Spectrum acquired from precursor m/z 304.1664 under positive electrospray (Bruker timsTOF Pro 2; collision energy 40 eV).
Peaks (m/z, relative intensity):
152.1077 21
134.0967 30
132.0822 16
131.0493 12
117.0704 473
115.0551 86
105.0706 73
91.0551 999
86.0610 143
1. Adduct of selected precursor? [M+H]+
2. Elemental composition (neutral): C16H21N3O3
3. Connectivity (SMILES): CCc1onc(C)c1NC(=O)NC(CO)Cc1ccccc1
